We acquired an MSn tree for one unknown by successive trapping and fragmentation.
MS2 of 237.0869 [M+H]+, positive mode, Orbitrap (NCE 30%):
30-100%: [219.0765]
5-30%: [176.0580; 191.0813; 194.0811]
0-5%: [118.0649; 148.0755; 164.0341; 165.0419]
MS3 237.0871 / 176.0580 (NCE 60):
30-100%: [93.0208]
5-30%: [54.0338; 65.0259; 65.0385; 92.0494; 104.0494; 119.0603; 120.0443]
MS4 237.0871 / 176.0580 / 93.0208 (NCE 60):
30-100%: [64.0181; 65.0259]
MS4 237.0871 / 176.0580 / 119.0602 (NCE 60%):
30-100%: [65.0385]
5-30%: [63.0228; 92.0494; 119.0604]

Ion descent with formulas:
C11H13N2O4+, minus C2H5O2 gives C9H8N2O2+, minus C2HO2 gives C7H7N2+
{"formula": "C11H12N2O4", "smiles": "COc1ccc(C(=O)O)cc1N1CCNC1=O"}
